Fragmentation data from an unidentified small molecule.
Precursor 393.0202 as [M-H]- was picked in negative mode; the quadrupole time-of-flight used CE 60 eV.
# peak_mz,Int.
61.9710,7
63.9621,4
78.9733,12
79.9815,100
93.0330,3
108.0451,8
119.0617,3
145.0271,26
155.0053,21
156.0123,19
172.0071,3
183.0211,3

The [M-H]- assignment implies a neutral mass of 393.0202 + 1.0073 = 394.0275 Da.
formula_candidates=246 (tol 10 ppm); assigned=C14H13F3N2O4S2; error=+1.5 ppm; rdbe=8
Breaking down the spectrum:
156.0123 C6H6NO2S-, loss of C8H6F3NO2S
145.0271 C7H4F3-, loss of C7H8N2O4S2
79.9815 H2NO2S-, loss of C14H10F3NO2S
78.9733 HNO2S-, loss of C14H11F3NO2S
63.9621 O2S-, loss of C14H12F3N2O2S
61.9710 NOS-, loss of C14H12F3NO3S
Substructure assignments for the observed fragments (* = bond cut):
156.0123 *c1cccc(S(N)(=O)=O)c1
145.0271 *c1ccc(C(F)(F)F)cc1
79.9815 *S(N)(=O)=O
78.9733 *S(N)(=O)=O
Best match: NS(=O)(=O)c1cccc(S(=O)(=O)NCc2ccc(C(F)(F)F)cc2)c1 [C14H13F3N2O4S2]
